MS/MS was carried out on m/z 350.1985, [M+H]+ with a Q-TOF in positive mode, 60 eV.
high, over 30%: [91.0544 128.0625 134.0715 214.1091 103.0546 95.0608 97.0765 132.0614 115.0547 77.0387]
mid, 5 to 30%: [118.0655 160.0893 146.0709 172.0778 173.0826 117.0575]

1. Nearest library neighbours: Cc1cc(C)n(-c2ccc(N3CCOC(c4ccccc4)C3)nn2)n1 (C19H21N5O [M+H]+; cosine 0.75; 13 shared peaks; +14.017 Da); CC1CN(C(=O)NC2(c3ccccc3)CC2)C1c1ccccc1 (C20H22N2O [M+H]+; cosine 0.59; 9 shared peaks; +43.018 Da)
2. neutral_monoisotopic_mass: 349.1903
3. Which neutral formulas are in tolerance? C14H28ClF4N3 (+1.2 ppm), C20H23N5O (+2.8 ppm), C19H27NO5 (+6.6 ppm), C9H25F2N7O5 (+7.7 ppm); 27 CHNOPSFCl formulas within 10 ppm
4. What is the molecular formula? C20H23N5O
5. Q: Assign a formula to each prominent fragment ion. 214.1091 C11H12N5+; 134.0715 C7H8N3+; 128.0625 C10H8+; 103.0546 C8H7+; 91.0544 C7H7+
6. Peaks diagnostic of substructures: 91.0544 = benzyl/tropylium; 77.0387 = phenyl
7. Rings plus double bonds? 12
8. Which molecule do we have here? 4-[6-(3,5-dimethyl-1H-pyrazol-1-yl)pyridazin-3-yl]-2-methyl-6-phenylmorpholine
9. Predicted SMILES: Cc1cc(C)n(-c2ccc(N3CC(C)OC(c4ccccc4)C3)nn2)n1
